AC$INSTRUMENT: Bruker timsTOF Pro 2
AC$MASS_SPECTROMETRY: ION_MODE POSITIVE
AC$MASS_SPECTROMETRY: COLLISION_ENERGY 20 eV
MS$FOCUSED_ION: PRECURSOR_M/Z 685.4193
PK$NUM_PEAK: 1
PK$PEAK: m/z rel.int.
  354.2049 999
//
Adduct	[2M+Na]+
Formula	C20H29NO3
Fragments	354.2049 C20H29NNaO3+
